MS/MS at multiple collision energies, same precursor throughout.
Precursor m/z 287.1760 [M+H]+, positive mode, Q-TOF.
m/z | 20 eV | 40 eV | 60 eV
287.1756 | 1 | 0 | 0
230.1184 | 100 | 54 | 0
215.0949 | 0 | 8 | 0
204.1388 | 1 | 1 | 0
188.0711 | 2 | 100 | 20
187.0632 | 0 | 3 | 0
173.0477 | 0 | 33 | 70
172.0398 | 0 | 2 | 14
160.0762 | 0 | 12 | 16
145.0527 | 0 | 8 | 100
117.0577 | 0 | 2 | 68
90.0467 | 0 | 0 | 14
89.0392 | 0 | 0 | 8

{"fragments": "230.1184 C14H16NO2+, 188.0711 C11H10NO2+, 160.0762 C10H10NO+", "formula": "C17H22N2O2", "smiles": "CCCn1c(C)c(C(=O)NC2CC2)c2cc(OC)ccc21"}
